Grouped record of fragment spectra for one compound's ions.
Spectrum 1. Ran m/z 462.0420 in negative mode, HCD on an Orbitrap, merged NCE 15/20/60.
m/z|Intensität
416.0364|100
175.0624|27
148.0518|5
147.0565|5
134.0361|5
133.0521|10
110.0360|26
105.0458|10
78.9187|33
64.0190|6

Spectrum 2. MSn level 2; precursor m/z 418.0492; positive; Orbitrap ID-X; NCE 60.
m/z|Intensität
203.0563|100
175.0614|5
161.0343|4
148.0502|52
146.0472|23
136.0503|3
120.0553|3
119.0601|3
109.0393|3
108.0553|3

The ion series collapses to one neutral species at 417.0438 from 462.0420 as [M+HCOO]-; 417.0419 from 418.0492 as [M+H]+.
1. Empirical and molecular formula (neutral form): C17H16BrN5O3
2. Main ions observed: from the [M+HCOO]- precursor, 416.0364 C17H15BrN5O3-, 175.0624 C8H7N4O-, 133.0521 C6H5N4-, 78.9187 Br-, 64.0190 C4H2N-
3. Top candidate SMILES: Cc1c(C(=O)NCC(O)c2cccc(Br)c2)cnn1-c1ccc(=O)[nH]n1
